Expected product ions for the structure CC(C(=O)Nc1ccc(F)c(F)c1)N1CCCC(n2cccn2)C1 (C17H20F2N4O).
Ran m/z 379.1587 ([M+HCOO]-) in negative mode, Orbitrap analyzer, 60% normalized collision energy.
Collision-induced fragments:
{"x": [44.998,67.030,128.032,182.043,183.012],
 "h": [0.08,1.00,0.21,0.13,0.03]}
